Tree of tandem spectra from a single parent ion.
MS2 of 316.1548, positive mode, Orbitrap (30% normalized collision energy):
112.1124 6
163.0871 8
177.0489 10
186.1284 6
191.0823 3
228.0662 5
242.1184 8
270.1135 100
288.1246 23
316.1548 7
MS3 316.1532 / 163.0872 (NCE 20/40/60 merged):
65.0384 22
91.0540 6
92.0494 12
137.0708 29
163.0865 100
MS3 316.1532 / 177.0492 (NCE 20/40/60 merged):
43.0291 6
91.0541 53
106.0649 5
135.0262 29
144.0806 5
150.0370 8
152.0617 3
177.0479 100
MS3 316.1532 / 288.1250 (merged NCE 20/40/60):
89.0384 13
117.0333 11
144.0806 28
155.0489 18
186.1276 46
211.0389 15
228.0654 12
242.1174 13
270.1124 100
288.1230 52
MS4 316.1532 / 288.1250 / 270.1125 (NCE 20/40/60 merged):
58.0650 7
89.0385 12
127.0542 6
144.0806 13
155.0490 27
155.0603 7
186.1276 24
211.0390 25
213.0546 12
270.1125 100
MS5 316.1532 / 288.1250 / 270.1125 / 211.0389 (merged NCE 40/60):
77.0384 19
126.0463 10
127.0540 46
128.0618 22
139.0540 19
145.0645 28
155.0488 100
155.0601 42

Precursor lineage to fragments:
C18H22NO4+, minus C2H4 gives C16H18NO4+, minus H2O gives C16H16NO3+, minus C3H9N gives C13H7O3+
Ionization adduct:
[M+H]+
Formula:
C18H21NO4
Assigned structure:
CCCn1c(C)c(C(=O)OCC)c(O)c(-c2ccccc2)c1=O
